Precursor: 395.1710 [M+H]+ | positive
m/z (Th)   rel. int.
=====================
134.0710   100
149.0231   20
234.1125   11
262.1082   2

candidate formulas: C15H29F3O6S (+0.1 ppm), C21H22N4O4 (-1.0 ppm), C16H23ClN8O2 (+1.2 ppm), C22H18N8 (-4.4 ppm), C17H29F2N2O2PS (-4.6 ppm); 58 CHNOPSFCl formulas within 5 ppm
formula: C21H22N4O4
smiles: CCC(C)C(NC(=O)c1ccc2c(c1)OCO2)C(=O)Nc1nc2ccccc2[nH]1
name: N-(1H-1,3-BENZODIAZOL-2-YL)-2-[(2H-1,3-BENZODIOXOL-5-YL)FORMAMIDO]-3-METHYLPENTANAMIDE
instrument: Orbitrap ID-X
collision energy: NCE 30
